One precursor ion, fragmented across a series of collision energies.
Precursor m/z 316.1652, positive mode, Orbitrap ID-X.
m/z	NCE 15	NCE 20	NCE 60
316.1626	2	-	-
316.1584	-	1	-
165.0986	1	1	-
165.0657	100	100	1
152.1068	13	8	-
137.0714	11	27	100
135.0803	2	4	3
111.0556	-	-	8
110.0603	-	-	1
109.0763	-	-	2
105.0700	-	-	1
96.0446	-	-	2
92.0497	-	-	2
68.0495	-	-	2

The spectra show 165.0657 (C8H9N2O2+) as the strongest signal at low energy, with 137.0714 (C7H9N2O+) taking its place at high energy.
Selected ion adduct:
[M+H]+
Formula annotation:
C17H21N3O3
Proposed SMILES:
c1(CCNC(=O)C(C)n2nc(C)ccc2=O)ccccc1OC
